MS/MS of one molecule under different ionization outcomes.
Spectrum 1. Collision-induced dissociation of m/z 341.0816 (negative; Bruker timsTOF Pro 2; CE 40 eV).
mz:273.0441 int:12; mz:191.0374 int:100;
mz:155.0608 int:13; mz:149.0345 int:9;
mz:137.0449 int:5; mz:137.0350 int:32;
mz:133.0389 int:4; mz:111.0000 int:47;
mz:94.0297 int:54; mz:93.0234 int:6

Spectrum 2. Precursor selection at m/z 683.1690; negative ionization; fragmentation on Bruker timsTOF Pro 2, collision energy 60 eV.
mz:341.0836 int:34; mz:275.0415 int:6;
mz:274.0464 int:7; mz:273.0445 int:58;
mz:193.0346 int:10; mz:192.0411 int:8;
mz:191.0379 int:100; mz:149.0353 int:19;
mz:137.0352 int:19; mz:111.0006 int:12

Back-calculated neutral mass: 342.0889 from 341.0816 as [M-H]-; 342.0881 from 683.1690 as [2M-H]-.
formula	C17H15ClN4O2
fragments	from the [2M-H]- precursor, 273.0445 C14H10ClN2O2-; 191.0379 C10H8ClN2-; 149.0353 C7H5N2O2-; 111.0006 C6H4Cl-
smiles	O=C(NCC(c1ccc(Cl)cc1)n1ccnc1)c1cc[nH]c(=O)c1
